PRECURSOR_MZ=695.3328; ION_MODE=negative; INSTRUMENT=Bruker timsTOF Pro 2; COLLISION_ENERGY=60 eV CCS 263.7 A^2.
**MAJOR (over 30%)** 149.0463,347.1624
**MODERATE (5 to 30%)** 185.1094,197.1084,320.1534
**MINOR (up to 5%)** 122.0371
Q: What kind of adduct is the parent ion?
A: [2M-H]-
Q: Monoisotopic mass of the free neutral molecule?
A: 348.1699
Q: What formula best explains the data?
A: C19H20N6O
Q: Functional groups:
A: benzene ring, piperidine, imidazole, pyrimidine
Q: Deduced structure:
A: Cc1noc2ncnc(N3CCC(Cc4nc5ccccc5[nH]4)CC3)c12
